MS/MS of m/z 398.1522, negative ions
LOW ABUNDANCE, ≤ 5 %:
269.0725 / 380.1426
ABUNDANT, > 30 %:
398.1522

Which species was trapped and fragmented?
[M-H]-
Monoisotopic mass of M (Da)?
399.1594
Molecular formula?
C21H22FN3O4
Propose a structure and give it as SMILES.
NC(=O)C1(CNC(=O)c2cccc(NC(=O)c3ccc(F)cc3)c2)CCOCC1
Instrument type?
Orbitrap ID-X
Collision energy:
NCE 20%
